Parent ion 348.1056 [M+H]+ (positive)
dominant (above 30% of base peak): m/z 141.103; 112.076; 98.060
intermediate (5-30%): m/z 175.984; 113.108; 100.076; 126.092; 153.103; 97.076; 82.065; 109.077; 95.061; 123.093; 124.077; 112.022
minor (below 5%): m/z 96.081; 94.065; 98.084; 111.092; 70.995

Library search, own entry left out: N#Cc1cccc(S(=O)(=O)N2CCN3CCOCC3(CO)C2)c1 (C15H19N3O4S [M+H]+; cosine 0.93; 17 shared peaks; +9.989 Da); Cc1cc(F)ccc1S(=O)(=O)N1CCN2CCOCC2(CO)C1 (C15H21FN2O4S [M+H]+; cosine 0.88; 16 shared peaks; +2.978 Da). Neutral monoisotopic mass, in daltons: 347.0973. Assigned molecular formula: C13H21N3O4S2. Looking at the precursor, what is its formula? C13H22N3O4S2+. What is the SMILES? Cc1nc(C)c(S(=O)(=O)N2CCN3CCOCC3(CO)C2)s1. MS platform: Bruker timsTOF Pro 2. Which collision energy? 60 eV. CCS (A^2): 176.7.
